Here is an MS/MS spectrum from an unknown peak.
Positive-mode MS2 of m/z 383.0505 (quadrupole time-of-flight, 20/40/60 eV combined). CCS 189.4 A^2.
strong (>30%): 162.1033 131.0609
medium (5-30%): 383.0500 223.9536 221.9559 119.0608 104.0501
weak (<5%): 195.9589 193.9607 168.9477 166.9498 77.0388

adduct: [M+H]+
formula: C18H15BrN4O
groups: amide; benzene ring; indole; imidazole; aryl bromide
smiles: CN(Cc1nc2ccccc2[nH]1)C(=O)c1cc2cc(Br)ccc2[nH]1
